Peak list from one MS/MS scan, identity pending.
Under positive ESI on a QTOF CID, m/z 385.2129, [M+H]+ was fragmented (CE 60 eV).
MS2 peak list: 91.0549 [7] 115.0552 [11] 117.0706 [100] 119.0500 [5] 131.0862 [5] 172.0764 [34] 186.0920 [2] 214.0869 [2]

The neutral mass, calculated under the [M+H]+ assumption, is 385.2129 - 1.0073 = 384.2056 Da.
The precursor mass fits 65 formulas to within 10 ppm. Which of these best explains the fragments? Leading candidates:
C15H28N8O2S +0.1 ppm, 99%
C22H28N2O4 +1.9 ppm, 100%
C16H29N6O3P +4.5 ppm, 100%
C20H25FN6O -4.6 ppm, 100%
C15H25FN8O3 +5.9 ppm, 99%
Tied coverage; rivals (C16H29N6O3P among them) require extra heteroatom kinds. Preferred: C22H28N2O4, +1.9 ppm, RDBE 10.
Can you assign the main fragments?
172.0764 C11H10NO+, loss of C11H19NO3
117.0706 C9H9+, loss of C13H20N2O4
91.0549 C7H7+, loss of C15H22N2O4
Fragment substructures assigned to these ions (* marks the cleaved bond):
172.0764 *Cc1ncc(-c2ccc(C)cc2)o1
91.0549 *c1ccc(C)cc1
The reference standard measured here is 1-{2-methyl-1,9-dioxa-4-azaspiro[5.5]undecan-4-yl}-3-[5-(4-methylphenyl)-1,3-oxazol-2-yl]propan-1-one, C22H28N2O4, c1cc(C)ccc1-c1cnc(CCC(=O)N2CC(C)OC3(CCOCC3)C2)o1.
